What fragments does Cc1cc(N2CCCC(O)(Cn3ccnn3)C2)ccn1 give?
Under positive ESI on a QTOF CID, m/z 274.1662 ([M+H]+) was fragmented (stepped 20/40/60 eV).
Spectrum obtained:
mzs = np.array([93.0578,107.0734,120.0810,121.0765,133.0764,135.0921,136.0998,147.0921,163.1234,189.1390,191.1185,205.1338,206.1411,246.1602,274.1663])
intensities = np.array([43,9,10,100,8,31,50,14,7,57,13,17,13,15,92])
ann = ["C6H7N+","","C8H10N+","C7H9N2+","C8H9N2+","C8H11N2+","C8H12N2+","C9H11N2+","C10H15N2+","C12H17N2+","C11H15N2O+","C12H17N2O+","C10H16N5+","","C14H20N5O+"]
CCS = 161.2
